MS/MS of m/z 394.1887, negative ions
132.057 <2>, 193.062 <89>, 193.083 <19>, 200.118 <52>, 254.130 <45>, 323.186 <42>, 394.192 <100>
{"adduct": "[M-H]-", "formula": "C21H25N5O3", "rdbe": "12", "groups": "amide, imide, urea, benzene ring, pyrazole", "name": "N-[1-(3,5-dimethylphenyl)-5-methyl-1H-pyrazol-3-yl]-2,4-dioxo-1,3-diazaspiro[4.5]decane-8-carboxamide", "smiles": "Cc1cc(C)cc(-n2nc(NC(=O)C3CCC4(CC3)NC(=O)NC4=O)cc2C)c1", "instrument": "Bruker timsTOF Pro 2", "collision_energy": "40 eV", "ccs": "233.2"}
